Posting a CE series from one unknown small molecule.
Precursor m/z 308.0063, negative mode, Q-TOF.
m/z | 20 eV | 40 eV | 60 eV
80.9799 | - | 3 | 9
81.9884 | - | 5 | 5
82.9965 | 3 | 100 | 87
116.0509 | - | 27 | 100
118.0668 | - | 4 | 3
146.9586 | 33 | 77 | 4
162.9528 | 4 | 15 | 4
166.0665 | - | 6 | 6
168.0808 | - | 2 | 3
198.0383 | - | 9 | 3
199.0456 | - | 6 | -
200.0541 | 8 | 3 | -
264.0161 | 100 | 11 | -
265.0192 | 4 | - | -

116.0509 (C8H6N-) becomes the base peak at high energy, while 264.0161 (C12H10NO2S2-) holds that role at low energy.
Adduct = [M-H]-
Fragments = 264.0161 C12H10NO2S2-; 146.9586 C4H3O2S2-; 116.0509 C8H6N-; 82.9965 C4H3S-
Formula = C13H11NO4S2
Smiles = O=C(O)c1cccc2c1N(S(=O)(=O)c1ccsc1)CC2
Name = 1-(thiophene-3-sulfonyl)-2,3-dihydro-1H-indole-7-carboxylic acid
